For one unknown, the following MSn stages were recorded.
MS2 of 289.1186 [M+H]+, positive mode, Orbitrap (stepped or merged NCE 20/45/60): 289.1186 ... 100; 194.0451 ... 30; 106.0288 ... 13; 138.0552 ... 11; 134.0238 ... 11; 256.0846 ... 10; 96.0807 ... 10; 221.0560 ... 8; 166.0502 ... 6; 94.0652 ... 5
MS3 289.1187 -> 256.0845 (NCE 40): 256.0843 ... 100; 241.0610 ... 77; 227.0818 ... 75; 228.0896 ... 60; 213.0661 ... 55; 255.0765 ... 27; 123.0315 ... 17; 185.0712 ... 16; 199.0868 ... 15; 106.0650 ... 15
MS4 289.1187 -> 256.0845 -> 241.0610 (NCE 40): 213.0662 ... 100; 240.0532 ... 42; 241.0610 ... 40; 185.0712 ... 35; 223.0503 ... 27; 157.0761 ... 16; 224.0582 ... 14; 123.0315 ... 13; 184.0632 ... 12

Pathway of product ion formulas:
C15H17N2O4+ -(CH5O)-> C14H12N2O3+ -(CH3)-> C13H9N2O3+
Assigned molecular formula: C15H16N2O4
npclassifier: Alkaloids > Anthranilic acid alkaloids > Benzodiazepine alkaloids
Top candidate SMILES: CC=C1CC2C(=O)Nc3cc(O)c(OC)cc3C(=O)N2C1
State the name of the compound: Oxotomaymycin
Reported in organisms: Streptomyces achromogenes
